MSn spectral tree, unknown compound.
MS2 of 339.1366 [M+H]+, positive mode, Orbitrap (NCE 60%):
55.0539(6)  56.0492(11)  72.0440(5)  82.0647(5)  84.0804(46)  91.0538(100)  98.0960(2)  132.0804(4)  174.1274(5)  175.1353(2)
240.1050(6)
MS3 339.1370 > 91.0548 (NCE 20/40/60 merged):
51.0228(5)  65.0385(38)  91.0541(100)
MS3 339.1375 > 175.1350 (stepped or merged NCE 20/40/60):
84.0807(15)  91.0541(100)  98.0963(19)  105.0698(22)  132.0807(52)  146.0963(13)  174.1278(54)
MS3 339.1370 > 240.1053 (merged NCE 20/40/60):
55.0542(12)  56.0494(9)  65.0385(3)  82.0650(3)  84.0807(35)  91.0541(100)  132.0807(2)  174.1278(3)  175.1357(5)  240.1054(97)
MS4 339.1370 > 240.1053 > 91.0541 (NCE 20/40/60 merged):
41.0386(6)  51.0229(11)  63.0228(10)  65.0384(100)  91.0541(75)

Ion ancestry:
C16H23N2O4S+ -(C9H16N2O4S)-> C7H7+
C16H23N2O4S+ -(C4H5NO2)-> C12H18NO2S+ -(C5H11NO2S)-> C7H7+
{"formula": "C16H22N2O4S", "smiles": "CC(=O)NCC(=O)N1CCC(S(=O)(=O)Cc2ccccc2)CC1"}
